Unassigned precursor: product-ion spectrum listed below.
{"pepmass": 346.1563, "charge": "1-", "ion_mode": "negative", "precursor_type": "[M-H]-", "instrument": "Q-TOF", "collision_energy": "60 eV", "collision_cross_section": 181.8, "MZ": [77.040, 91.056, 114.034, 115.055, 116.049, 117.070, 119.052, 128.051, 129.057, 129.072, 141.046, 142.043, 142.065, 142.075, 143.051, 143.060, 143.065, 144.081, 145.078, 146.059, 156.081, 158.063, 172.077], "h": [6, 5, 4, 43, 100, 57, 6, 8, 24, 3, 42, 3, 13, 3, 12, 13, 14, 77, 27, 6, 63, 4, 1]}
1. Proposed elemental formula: C21H21N3O2
2. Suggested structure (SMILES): O=C(NCc1cccc2cc[nH]c12)N1CCC2(C1)OCc1ccccc12
